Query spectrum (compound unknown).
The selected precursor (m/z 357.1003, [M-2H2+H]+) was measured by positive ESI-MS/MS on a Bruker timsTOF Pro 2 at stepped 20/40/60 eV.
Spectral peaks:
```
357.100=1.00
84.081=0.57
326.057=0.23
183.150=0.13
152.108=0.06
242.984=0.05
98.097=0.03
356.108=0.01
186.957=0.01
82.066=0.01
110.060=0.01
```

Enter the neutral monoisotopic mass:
360.1241
Write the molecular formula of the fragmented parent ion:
C19H18ClN2O3+
Main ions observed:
326.057 C18H13ClNO3+; 152.108 C9H14NO+; 98.097 C6H12N+; 84.081 C5H10N+
Any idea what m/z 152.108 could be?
C9H14NO+
Loss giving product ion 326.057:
CH5N
Deduce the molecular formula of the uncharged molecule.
C19H21ClN2O3
What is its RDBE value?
10
Functional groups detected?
carboxylic acid, tertiary amine, aniline nitrogen, benzene ring, piperazine, aryl chloride
Structure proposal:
O=C(O)c1ccccc1OCCN1CCN(c2ccc(Cl)cc2)CC1
